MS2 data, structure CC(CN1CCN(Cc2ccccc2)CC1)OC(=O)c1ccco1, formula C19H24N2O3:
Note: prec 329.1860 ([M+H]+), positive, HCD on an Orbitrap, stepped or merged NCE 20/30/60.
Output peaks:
329.1856:1.000 (C19H25N2O3+) / 91.0541:0.727 (C7H7+) / 217.1700:0.625 (C14H21N2+) / 95.0127:0.346 (C5H3O2+) / 258.1125:0.297 / 126.1150:0.272 (C7H14N2+) / 153.0545:0.188 (C8H9O3+) / 98.0963:0.134 (C6H12N+) / 122.0597:0.103 (C7H8NO+) / 146.0963:0.089 (C10H12N+) / 121.0645:0.087 / 70.0650:0.071 (C4H8N+)
